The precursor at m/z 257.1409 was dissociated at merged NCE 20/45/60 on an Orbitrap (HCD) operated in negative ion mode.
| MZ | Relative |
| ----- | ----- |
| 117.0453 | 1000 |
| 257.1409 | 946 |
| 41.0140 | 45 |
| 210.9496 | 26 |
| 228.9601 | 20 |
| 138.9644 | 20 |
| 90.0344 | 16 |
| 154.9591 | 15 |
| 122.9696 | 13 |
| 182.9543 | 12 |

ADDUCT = [M-H]-
NEUTRAL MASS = 258.1481
FORMULA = C14H18N4O
FRAGMENTS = 117.0453 C7H5N2-
SMILES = C1CCNCC1CNC(=O)c1n[nH]c2ccccc12
